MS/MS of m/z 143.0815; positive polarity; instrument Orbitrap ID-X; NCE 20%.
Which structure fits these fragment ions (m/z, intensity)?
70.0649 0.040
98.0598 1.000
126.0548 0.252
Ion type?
[M+H]+
Which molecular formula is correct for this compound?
C6H10N2O2
Proposed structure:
N1(CC(N)=O)CCCC1=O
What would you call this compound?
piracetam
